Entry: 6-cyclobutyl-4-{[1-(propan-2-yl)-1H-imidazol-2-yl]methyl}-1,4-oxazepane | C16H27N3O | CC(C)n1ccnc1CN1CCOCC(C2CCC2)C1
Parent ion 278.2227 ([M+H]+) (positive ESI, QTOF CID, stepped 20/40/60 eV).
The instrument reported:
+++ (over 30%): [81.045, 123.092, 168.139, 278.223]
++ (5 to 30%): [72.081, 79.054, 88.076, 100.076]
+ (up to 5%): [70.065, 86.060, 99.068]
